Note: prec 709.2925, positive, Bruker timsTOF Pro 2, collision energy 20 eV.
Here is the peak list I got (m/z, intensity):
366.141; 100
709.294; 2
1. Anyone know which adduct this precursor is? [2M+Na]+
2. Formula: C16H20F3N3O2
